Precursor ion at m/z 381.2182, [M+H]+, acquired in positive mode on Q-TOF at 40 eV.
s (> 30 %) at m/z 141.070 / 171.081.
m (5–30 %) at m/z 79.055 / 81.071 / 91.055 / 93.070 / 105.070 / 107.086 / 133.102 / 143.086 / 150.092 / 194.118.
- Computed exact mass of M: 380.2100
- What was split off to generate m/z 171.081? C11H18N2O2
- Empirical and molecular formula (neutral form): C23H28N2O3
- Functional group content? methoxy, urea, benzene ring
- Predicted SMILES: COc1ccc2ccccc2c1CNC(=O)N1CC2(CCOCC2)C1C1CC1
- What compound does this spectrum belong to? 1-cyclopropyl-N-[(2-methoxynaphthalen-1-yl)methyl]-7-oxa-2-azaspiro[3.5]nonane-2-carboxamide
